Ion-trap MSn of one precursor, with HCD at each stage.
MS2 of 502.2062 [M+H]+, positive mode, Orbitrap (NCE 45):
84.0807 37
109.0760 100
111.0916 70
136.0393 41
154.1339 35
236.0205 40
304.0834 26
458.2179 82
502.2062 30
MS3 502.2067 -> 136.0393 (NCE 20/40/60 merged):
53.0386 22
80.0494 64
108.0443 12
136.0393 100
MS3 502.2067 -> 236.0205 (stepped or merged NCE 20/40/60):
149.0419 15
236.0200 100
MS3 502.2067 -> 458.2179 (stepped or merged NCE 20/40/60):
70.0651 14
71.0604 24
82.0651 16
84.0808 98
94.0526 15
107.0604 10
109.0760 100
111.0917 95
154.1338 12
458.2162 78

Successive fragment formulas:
C25H27F3N5O3+ -(CO2)-> C24H27F3N5O+
FORMULA	C25H26F3N5O3
CLASS	Anilides
SMILES	CN(C)c1nc(Cc2ccc(NC(=O)c3ccc(C(F)(F)F)cc3)cc2)nc(N(C)C)c1CC(=O)O
